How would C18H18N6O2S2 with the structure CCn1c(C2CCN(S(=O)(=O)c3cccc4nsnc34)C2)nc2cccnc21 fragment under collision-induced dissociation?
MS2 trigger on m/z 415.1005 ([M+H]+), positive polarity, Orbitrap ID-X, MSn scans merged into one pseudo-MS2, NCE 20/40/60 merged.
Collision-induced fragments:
	[66.0337]=5
	[78.0337]=3
	[93.0446]=13
	[120.0555]=13
	[133.0633]=3
	[135.0009]=5
	[146.0711]=55
	[148.0867]=10
	[157.0634]=13
	[160.0868]=13
	[161.0946]=3
	[170.0713]=4
	[172.0869]=38
	[173.0948]=5
	[174.1026]=50
	[187.0978]=4
	[188.1185]=3
	[215.1293]=3
	[216.9737]=4
	[415.1002]=100
